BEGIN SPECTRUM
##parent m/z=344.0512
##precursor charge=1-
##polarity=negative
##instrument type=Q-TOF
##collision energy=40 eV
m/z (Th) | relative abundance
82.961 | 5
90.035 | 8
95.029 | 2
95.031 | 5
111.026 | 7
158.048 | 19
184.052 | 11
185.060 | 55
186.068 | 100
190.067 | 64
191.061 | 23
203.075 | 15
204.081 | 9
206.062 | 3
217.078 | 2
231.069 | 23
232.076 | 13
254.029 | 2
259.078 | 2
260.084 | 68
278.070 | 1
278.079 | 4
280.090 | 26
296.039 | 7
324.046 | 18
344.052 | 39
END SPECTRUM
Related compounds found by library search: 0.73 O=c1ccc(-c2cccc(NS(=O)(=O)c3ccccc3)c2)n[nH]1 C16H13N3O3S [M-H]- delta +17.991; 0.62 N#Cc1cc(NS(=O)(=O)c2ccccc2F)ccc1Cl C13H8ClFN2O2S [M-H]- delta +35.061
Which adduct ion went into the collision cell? [M-H]-
Deduce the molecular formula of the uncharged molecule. C16H12FN3O3S
Assigned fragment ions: 324.046 C16H10N3O3S-; 186.068 C10H8N3O-; 184.052 C10H6N3O-; 95.031 C6H4F-; 90.035 C6H4N-
Annotation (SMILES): O=c1ccc(-c2cccc(NS(=O)(=O)c3ccccc3F)c2)n[nH]1
